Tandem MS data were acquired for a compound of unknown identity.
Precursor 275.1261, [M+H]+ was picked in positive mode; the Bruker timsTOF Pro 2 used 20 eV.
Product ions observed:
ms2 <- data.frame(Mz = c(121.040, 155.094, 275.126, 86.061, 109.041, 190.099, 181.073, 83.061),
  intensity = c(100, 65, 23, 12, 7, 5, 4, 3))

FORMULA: C12H14N6O2
SMILES: O=C(Nc1cccnc1)N1CC(O)C(n2ccnn2)C1
